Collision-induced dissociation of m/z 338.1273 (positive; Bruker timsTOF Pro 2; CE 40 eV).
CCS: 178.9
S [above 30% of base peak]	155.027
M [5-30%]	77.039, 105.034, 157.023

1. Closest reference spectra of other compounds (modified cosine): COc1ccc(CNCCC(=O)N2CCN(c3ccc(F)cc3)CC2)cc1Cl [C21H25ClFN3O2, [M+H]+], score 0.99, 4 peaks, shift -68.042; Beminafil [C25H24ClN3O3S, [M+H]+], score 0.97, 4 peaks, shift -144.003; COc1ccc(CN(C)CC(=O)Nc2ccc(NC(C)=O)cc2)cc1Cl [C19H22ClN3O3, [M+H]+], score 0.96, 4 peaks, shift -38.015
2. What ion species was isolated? [M+H]+
3. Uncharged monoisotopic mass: 337.1193
4. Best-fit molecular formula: C16H20ClN3O3
5. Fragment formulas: 155.027 C8H8ClO+; 105.034 C7H5O+; 77.039 C6H5+
6. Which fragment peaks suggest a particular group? 77.039 = phenyl
7. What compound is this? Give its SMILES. COc1ccc(CNC2COCC2Oc2cnn(C)c2)cc1Cl
8. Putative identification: (3S,4S)-N-[(3-chloro-4-methoxyphenyl)methyl]-4-[(1-methyl-1H-pyrazol-4-yl)oxy]oxolan-3-amine
